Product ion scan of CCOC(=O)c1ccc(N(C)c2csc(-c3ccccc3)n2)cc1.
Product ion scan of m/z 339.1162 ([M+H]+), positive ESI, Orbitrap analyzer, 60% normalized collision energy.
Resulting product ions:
# +++ (30-100%)
91.0541 [C7H7+],104.0494 [C7H6N+],121.0106,130.0651 [C9H8N+],131.0729 [C9H9N+],148.0217,148.0393 [C8H6NO2+],149.0294,162.0373 [C9H8NS+],163.0452,174.0375 [C10H8NS+],176.0709 [C10H10NO2+],193.0196
# ++ (5-30%)
118.0651 [C8H8N+],252.0722 [C15H12N2S+],265.0802 [C16H13N2S+]
